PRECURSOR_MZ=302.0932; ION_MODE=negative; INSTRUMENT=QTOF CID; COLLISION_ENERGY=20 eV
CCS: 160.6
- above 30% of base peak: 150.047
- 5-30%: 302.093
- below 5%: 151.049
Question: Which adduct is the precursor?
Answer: [M-H]-
Question: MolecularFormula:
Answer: C13H13F4N3O
Question: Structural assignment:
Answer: CC(C)(CC(=O)Nc1n[nH]c2cc(F)ccc12)C(F)(F)F
